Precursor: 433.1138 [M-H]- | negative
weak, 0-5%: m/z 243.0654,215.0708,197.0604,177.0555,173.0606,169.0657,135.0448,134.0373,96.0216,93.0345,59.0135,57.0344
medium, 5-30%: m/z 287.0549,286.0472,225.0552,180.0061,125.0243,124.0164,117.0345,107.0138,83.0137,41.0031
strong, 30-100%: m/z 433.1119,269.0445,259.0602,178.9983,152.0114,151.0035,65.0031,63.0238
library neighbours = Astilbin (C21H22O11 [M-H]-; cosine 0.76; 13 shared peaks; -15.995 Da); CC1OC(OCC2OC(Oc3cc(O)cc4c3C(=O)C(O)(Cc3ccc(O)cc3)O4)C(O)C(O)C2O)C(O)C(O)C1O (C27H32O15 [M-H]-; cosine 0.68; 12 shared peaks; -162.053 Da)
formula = C21H22O10
rdbe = 11
class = Flavonoids / Flavonoid glycosides
np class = Shikimates and Phenylpropanoids > Flavonoids
smiles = CC1OC(OC2C(=O)c3c(O)cc(O)cc3OC2c2ccc(O)cc2)C(O)C(O)C1O
name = Engeletin
reported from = Vitis vinifera, Smilax glabra, Smilax china, Engelhardia roxburghiana and 1 more
instrument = Orbitrap ID-X, MSn scans merged into one pseudo-MS2
collision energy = merged NCE 20/30/40/60
